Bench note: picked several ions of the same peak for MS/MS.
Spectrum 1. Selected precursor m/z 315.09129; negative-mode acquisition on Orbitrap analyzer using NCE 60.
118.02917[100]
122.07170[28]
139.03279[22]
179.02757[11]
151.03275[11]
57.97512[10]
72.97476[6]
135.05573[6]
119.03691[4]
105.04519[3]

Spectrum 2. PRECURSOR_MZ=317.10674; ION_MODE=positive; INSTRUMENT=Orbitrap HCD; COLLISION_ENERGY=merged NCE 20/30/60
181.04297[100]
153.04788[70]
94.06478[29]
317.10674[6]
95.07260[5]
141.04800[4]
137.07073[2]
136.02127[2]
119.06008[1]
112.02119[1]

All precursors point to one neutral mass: 316.0986 from 315.09129 as [M-H]-, 316.0995 from 317.10674 as [M+H]+.
Formula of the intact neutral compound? C15H16N4O2S. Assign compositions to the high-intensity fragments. from the [M-H]- precursor, 179.02757 C8H7N2OS-; 151.03275 C7H7N2S-; 139.03279 C6H7N2S-; 118.02917 C7H4NO-; 57.97512 CNS-. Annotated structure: Cc1cc(C)nc(SCC(=O)NN=Cc2cccc(O)c2)n1.
